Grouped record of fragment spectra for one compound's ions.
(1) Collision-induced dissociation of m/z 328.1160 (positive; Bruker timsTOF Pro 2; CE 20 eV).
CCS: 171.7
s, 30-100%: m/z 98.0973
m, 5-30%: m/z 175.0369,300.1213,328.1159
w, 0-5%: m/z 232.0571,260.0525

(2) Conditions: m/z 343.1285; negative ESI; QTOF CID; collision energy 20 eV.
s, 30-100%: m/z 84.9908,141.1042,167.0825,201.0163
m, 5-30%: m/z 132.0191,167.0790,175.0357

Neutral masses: 344.1353 from 328.1160 as [M+H-NH3]+; 344.1358 from 343.1285 as [M-H]-.
Q: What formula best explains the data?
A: C16H19F3N2O3
Q: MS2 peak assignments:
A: from the [M-H]- precursor, 167.0825 C8H11N2O2-, 141.1042 C7H13N2O-, 132.0191 C6H3F3-, 84.9908 CF3O-
Q: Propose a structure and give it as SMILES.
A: NC(=O)CN(C(=O)Cc1ccc(OC(F)(F)F)cc1)C1CCCC1
